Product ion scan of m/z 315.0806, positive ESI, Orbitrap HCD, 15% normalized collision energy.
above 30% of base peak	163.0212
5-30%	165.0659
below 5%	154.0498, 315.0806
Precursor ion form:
[M+H]+
Based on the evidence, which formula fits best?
C16H14N2O3S
Determine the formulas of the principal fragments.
165.0659 C8H9N2O2+; 163.0212 C9H7OS+
Identity:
N-{[4-(furan-3-yl)thiophen-2-yl]methyl}-1-methyl-2-oxo-1,2-dihydropyridine-3-carboxamide
What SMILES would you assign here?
Cn1cccc(C(=O)NCc2cc(-c3ccoc3)cs2)c1=O
